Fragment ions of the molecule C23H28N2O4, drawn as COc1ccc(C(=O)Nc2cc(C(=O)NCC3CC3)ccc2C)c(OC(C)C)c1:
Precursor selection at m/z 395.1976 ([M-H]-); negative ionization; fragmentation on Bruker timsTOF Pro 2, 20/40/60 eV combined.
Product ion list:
BIG PEAKS, above 30% of base peak: 395.1980 [C23H27N2O4-], 353.1516 [C20H21N2O4-], 203.1188 [C12H15N2O-]
MID-SIZE PEAKS, 5-30%: 338.1279 [C19H18N2O4-], 320.1167 [C19H16N2O3-], 229.0984 [C13H13N2O2-], 135.0082, 132.0454 [C8H6NO-], 123.0453 [C7H7O2-], 108.0222
SMALL PEAKS, below 5%: 323.1040 [C18H15N2O4-], 106.0665 [C7H8N-], 91.0189 [C6H3O-]
CCS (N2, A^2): 208.0
